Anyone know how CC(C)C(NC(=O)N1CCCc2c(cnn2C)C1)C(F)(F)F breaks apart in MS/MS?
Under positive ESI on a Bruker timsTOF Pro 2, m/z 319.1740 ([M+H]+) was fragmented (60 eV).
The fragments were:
82.0657	4
94.0659	4
95.0609	24
109.0766	100
119.0618	4
123.0926	11
135.0927	6
152.1191	9
CCS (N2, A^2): 170.9
